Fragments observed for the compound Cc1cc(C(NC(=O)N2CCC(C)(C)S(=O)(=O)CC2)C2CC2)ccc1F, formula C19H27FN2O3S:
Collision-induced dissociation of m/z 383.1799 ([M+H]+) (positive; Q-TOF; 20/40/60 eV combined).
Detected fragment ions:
109.0458|0.039 "C7H6F+"
122.0279|0.057 "C3H8NO2S+"
123.0616|0.296 "C8H8F+"
128.0631|0.033
133.0457|0.026 "C9H6F+"
135.0617|0.090 "C9H8F+"
143.0867|0.038
147.0613|0.036 "C10H8F+"
148.0692|0.134 "C10H9F+"
161.0772|0.030 "C11H10F+"
163.0928|1.000 "C11H12F+"
178.0906|0.184 "C7H16NO2S+"
383.1813|0.133 "C19H28FN2O3S+"
CCS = 188.9
